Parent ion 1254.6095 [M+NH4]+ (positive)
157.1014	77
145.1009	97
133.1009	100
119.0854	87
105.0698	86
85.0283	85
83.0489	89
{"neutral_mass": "1236.5775", "formula": "C58H92O28", "fragments": "85.0283 C4H5O2+, 83.0489 C5H7O+", "class": "Prenol lipids / Terpene glycosides", "np_class": "Terpenoids > Triterpenoids", "name": "Butyroside C", "smiles": "CC1OC(OC2C(O)COC(OC3C(C)OC(OC4C(OC(=O)C56CCC(C)(C)CC5C5=CCC7C8(C)CC(O)C(OC9OC(C(=O)O)C(O)C(O)C9O)C(C)(CO)C8C(O)CC7(C)C5(C)CC6)OCC(O)C4O)C(O)C3O)C2O)C(O)C(O)C1O", "reported_from": "Mimusops laurifolia, Mimusops elengi", "instrument": "Orbitrap ID-X", "collision_energy": "NCE 60"}
